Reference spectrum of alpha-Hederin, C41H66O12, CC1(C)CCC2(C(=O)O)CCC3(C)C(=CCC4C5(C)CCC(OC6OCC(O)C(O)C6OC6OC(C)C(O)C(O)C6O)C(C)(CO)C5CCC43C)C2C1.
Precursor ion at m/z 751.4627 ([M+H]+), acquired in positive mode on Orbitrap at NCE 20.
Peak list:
strong (>30%): 85.0280 115.0387 129.0543 147.0651 149.1323 189.1633 203.1793 207.1741 279.1076 409.3464 437.3419 455.3526
